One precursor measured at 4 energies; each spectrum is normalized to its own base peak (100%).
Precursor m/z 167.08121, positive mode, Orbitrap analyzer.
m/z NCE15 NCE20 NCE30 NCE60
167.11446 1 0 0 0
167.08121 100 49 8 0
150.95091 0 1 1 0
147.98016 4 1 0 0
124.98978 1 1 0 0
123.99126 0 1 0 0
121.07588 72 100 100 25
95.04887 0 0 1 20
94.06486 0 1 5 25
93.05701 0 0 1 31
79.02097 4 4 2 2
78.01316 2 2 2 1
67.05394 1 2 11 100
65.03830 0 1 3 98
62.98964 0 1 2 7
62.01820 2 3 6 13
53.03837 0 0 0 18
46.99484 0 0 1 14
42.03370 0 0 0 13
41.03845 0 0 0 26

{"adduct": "[M+H]+", "formula": "C8H10N2O2", "name": "2-(4-Cyclopropyl-1H-pyrazol-1-yl)acetic acid", "smiles": "O=C(O)Cn1cc(C2CC2)cn1"}
